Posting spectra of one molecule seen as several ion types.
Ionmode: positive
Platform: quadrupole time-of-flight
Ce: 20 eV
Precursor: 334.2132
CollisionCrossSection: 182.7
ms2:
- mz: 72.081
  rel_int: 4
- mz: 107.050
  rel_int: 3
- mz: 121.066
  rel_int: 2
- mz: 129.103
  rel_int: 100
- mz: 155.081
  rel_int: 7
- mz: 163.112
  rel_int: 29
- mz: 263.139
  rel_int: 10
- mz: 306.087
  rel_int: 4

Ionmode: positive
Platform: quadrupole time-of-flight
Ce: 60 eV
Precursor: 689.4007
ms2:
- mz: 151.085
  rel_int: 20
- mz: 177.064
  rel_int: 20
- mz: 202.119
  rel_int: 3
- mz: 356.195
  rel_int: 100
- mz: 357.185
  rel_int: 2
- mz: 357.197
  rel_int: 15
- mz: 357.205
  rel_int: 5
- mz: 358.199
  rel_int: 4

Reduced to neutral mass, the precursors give 333.2059 from 334.2132 as [M+H]+; 333.2057 from 689.4007 as [2M+Na]+.
- Elemental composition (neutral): C18H27N3O3
- Fragment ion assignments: from the [2M+Na]+ precursor, 356.195 C18H27N3NaO3+; 177.064 C7H10N2NaO2+; 151.085 C6H12N2NaO+
- Any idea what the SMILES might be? C(Oc1ccccc1CNC(=O)NCC(=O)N1CCCC1)C(C)C
